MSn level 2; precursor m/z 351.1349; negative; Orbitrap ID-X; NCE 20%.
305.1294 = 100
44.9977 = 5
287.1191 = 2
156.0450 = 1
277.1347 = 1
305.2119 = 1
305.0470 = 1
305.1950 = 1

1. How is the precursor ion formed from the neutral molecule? [M+HCOO]-
2. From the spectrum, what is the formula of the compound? C19H18N2O2
3. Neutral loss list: CH2O2 (formic acid from the adduct) to 305.1294
4. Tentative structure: O=C(Cc1c[nH]c2ccccc12)NC1c2ccccc2CC1O
